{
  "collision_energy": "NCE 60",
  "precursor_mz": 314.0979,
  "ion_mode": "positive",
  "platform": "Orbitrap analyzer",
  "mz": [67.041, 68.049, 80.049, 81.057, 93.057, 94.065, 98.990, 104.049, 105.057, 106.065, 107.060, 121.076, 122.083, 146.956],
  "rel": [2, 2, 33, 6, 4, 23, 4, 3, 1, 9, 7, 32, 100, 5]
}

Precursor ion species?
[M+H]+
Predicted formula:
C13H19N3O2S2
SMILES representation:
S(=O)(=O)(NCC(c1cccn1C)N(C)C)c1cccs1
